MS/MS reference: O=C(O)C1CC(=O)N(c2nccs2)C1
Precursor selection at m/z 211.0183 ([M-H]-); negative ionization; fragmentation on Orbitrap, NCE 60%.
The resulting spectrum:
m/z       I(rel)    annotation
99.0017   1000      C3H3N2S-
65.0140   680
109.0402  479
99.0085   261       C4H3O3-
55.0184   220       C3H3O-
71.9908   122
41.0141   122
97.9939   100       C3H2N2S-
